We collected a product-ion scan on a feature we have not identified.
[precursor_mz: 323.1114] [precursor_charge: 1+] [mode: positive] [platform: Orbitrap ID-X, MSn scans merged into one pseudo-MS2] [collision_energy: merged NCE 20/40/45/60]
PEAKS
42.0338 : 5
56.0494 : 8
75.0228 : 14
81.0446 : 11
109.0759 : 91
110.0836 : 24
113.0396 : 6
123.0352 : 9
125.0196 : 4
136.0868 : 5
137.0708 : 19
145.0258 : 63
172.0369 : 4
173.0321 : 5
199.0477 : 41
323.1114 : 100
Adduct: [M+H]+
Formula: C15H13F3N4O
Smiles: CCc1nccn1Cc1nc(-c2cccc(C(F)(F)F)c2)no1
